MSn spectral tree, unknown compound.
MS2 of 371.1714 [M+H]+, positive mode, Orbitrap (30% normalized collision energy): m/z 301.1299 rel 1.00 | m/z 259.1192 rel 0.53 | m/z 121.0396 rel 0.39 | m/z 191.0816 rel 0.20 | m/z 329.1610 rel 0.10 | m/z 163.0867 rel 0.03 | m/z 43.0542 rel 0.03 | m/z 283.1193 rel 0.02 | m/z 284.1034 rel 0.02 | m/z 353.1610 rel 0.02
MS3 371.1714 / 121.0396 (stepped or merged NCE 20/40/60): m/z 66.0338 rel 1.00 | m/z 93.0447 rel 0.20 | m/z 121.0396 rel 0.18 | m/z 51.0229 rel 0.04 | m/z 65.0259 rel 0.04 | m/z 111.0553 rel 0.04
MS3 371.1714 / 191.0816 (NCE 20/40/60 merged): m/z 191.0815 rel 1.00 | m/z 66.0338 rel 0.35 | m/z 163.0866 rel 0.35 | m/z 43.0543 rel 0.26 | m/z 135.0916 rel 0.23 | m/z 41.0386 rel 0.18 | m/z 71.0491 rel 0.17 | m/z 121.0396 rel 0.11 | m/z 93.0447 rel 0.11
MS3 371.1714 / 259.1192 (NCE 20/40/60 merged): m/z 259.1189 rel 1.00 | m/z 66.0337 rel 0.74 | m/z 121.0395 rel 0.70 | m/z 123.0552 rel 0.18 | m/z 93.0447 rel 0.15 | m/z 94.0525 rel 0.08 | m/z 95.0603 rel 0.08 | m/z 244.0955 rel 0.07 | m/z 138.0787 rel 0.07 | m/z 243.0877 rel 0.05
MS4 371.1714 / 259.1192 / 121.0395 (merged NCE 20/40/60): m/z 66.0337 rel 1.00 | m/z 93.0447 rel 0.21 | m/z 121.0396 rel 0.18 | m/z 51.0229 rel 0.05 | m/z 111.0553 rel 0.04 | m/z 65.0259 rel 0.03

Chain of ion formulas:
C19H23N4O4+, minus C13H18N2O3 gives C6H5N2O+
C19H23N4O4+, minus C9H12N2O2 gives C10H11N2O2+
C19H23N4O4+, minus C6H8O2 gives C13H15N4O2+, minus C7H10N2O gives C6H5N2O+
Q: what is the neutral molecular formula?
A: C19H22N4O4
Q: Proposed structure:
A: COc1ccc(NC(C)=O)cc1NC(=O)c1ccnc(NC(=O)C(C)C)c1
